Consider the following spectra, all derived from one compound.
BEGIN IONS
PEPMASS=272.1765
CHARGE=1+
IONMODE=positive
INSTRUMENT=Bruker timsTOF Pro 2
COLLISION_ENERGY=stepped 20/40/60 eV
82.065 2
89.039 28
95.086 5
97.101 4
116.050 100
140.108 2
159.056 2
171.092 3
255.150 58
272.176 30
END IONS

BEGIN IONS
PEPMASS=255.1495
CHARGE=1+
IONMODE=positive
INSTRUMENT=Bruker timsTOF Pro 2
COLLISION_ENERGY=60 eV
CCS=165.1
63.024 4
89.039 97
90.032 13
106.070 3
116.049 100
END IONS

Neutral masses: 271.1692 from 272.1765 as [M+H]+; 271.1688 from 255.1495 as [M+H-NH3]+.
- Formula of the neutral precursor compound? C16H21N3O
- Exercise: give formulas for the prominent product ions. from the [M+H-NH3]+ precursor, 116.049 C8H6N+, 89.039 C7H5+, 63.024 C5H3+
- Best-matching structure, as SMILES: N#Cc1cccc(CNC2CCCCCC2C(N)=O)c1
